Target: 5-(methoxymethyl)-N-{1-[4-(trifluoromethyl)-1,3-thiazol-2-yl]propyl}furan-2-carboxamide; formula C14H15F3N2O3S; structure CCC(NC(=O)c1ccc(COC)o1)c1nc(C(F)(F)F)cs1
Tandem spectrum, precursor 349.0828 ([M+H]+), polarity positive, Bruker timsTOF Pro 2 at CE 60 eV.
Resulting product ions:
174.0195	100
111.0445	70	C6H7O2+
106.9764	60
165.9940	34
139.0391	23	C7H7O3+
79.0181	17	C5H3O+
154.0129	16
81.0336	14	C5H5O+
